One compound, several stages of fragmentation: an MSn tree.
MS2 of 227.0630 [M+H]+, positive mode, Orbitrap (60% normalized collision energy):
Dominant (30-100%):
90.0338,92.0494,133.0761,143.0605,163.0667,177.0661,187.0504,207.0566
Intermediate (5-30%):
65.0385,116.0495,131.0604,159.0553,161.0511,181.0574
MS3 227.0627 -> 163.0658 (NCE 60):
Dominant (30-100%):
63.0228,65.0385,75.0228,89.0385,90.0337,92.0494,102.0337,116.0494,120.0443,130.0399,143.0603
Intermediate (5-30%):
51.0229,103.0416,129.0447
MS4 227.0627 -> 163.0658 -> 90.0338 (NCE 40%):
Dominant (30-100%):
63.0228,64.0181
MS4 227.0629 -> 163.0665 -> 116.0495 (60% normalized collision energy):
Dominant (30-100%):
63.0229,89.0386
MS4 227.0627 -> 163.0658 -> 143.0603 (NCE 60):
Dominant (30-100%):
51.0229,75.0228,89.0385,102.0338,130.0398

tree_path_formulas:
C10H9F2N2O2+ -(CHFO2)-> C9H8FN2+ -(CH2FN)-> C8H6N+
C10H9F2N2O2+ -(CHFO2)-> C9H8FN2+ -(FH)-> C9H7N2+
Question: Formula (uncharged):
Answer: C10H8F2N2O2
Question: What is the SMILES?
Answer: Cn1c(C(F)F)nc2cc(C(=O)O)ccc21
